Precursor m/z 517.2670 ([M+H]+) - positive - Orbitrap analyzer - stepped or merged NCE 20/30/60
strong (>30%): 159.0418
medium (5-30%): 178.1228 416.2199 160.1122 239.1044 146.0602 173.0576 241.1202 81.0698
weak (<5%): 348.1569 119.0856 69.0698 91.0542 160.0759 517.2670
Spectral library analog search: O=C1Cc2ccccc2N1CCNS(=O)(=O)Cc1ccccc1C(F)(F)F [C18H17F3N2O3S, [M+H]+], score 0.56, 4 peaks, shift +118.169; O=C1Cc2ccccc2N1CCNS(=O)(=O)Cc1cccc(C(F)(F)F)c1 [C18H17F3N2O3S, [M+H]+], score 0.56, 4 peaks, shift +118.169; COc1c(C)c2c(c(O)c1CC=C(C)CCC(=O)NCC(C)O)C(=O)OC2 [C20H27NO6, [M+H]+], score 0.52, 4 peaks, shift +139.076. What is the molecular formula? C29H35F3N2O3. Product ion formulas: 416.2199 C25H29F3NO+, 239.1044 C14H14F3+, 178.1228 C11H16NO+, 160.1122 C11H14N+, 159.0418 C8H6F3+. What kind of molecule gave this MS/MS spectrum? Benzenoids > Benzene and substituted derivatives > Trifluoromethylbenzenes. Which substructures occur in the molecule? carboxylic acid, tertiary amine, benzene ring, trifluoromethyl. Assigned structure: CCc1cc(C(C)=NOCc2ccc(C3CCCCC3)c(C(F)(F)F)c2)ccc1CN1CC(C(=O)O)C1. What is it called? Siponimod.
